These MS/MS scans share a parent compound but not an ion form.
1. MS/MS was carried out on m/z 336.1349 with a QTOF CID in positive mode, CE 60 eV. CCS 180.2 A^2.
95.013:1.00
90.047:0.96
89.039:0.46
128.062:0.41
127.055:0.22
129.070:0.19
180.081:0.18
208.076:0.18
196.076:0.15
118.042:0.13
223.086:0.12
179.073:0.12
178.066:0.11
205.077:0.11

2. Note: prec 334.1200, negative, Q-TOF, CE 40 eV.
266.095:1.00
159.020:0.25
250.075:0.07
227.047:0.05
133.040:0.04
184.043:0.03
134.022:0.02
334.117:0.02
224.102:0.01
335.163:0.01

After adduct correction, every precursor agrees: 335.1276 from 336.1349 as [M+H]+; 335.1273 from 334.1200 as [M-H]-.
FORMULA: C19H17N3O3
FRAGMENTS: from the [M+H]+ precursor, 208.076 C14H10NO+, 180.081 C13H10N+, 95.013 C5H3O2+, 90.047 C7H6+, 89.039 C7H5+
SMILES: NCc1cccc(C(=O)Nc2ccc(NC(=O)c3ccco3)cc2)c1
NAME: N-{4-[3-(aminomethyl)benzamido]phenyl}furan-2-carboxamide
